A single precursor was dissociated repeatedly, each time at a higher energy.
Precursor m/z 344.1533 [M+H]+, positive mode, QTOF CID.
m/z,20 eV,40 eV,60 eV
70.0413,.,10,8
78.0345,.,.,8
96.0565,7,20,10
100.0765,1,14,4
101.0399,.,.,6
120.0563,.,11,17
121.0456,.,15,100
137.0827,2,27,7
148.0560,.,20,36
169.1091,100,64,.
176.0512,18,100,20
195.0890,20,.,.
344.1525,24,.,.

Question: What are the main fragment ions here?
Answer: 195.0890 C8H11N4O2+, 176.0512 C10H7FNO+, 148.0560 C9H7FN+, 137.0827 C6H9N4+, 100.0765 C5H10NO+, 70.0413 C2H4N3+
Question: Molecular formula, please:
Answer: C17H18FN5O2
Question: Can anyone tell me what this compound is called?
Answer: 6-fluoro-2-[(2S,4R)-4-methoxy-2-(1H-1,2,4-triazol-5-yl)pyrrolidine-1-carbonyl]-4-methyl-1H-indole
Question: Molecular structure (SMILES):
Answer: COC1CC(c2ncn[nH]2)N(C(=O)c2cc3c(C)cc(F)cc3[nH]2)C1
